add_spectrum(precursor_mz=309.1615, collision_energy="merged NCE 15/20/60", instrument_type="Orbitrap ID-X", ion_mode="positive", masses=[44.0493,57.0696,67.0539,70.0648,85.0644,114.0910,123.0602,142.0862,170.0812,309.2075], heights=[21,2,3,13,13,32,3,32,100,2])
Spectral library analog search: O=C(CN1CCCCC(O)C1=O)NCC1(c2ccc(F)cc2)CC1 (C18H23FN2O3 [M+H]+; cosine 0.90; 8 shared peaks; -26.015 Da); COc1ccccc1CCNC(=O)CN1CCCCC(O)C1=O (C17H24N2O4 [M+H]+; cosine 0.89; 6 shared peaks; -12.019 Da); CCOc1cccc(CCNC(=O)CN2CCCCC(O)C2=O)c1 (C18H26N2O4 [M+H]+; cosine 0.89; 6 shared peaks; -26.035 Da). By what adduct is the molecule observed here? [M+H]+. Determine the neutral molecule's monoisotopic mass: 308.1536. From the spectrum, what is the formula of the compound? C16H21FN2O3. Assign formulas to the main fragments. 170.0812 C8H12NO3+, 142.0862 C7H12NO2+, 114.0910 C6H12NO+. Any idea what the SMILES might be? Cc1ccc(CNC(=O)CN2CCCCC(O)C2=O)cc1F.
